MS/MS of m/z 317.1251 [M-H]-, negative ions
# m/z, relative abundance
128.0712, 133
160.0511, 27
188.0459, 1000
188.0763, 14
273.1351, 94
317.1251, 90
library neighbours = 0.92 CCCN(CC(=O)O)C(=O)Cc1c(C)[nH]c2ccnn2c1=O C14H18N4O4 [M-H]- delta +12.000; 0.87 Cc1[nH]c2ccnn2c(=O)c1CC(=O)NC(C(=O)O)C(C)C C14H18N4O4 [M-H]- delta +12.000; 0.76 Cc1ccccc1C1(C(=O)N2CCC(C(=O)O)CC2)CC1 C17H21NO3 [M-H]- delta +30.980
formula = C15H18N4O4
precursor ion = C15H17N4O4-
fragments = 273.1351 C14H17N4O2-, 188.0459 C9H6N3O2-, 128.0712 C6H10NO2-
neutral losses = CO2 (carbon dioxide) to 273.1351
smiles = Cc1nc2cc[nH]n2c(=O)c1CC(=O)N1CCCC(C(=O)O)C1
instrument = Orbitrap ID-X
collision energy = 30% (normalized)
